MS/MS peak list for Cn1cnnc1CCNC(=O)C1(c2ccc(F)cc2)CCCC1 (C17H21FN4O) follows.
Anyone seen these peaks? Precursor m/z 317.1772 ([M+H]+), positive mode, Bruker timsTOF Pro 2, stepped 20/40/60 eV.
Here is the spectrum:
#MZ,I(rel) %
109.046,100
317.179,95
127.099,45
110.072,43
163.093,43
98.072,16
137.083,9
83.030,3
299.167,2
CCS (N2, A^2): 176.8
